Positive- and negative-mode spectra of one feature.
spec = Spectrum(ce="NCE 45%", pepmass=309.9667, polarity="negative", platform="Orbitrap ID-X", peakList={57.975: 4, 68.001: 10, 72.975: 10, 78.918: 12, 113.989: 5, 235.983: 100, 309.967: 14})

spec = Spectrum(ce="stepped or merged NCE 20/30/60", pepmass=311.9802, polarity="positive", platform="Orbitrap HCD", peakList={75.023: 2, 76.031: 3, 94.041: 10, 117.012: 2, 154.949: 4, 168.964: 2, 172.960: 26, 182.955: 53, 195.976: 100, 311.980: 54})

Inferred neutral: 310.9740 from 309.9667 as [M-H]-; 310.9729 from 311.9802 as [M+H]+
1. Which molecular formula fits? C11H10BrN3OS
2. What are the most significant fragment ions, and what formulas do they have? from the [M+H]+ precursor, 195.976 C8H7BrN+; 154.949 C6H4Br+; 76.031 C6H4+
3. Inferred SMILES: CC(=NNC1=NC(=O)CS1)c1ccc(Br)cc1
